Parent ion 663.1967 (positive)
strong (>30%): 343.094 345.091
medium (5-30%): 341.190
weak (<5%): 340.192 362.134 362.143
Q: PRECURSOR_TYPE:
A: [2M+Na]+
Q: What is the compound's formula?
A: C15H17ClN4O2
Q: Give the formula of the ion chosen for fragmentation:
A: C30H34Cl2N8NaO4+
Q: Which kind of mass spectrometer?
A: Bruker timsTOF Pro 2
Q: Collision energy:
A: 20/40/60 eV combined
Q: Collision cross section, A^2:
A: 253.4
